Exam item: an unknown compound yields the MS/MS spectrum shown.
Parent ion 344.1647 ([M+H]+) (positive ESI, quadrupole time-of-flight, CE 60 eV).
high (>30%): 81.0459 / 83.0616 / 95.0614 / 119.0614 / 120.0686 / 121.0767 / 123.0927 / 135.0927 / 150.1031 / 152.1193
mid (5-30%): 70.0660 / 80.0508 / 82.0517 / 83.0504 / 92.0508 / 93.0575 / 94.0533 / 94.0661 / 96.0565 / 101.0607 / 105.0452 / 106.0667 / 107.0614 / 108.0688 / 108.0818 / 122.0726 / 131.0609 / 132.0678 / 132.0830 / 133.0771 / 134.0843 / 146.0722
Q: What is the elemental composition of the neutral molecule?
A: C15H25N3O4S
Q: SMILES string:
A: CCOC(=O)CCCCS(=O)(=O)N1CCCC(c2ccn[nH]2)C1
